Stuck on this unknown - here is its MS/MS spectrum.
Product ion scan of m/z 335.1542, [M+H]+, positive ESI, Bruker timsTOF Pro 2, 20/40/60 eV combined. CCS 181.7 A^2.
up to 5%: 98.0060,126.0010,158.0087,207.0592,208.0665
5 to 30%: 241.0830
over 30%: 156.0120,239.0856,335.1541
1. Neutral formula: C16H22N4O2S
2. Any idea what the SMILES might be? COCc1nc(C(=O)N2CCCC2Cn2nc(C)cc2C)cs1
3. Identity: 4-{2-[(3,5-dimethyl-1H-pyrazol-1-yl)methyl]pyrrolidine-1-carbonyl}-2-(methoxymethyl)-1,3-thiazole
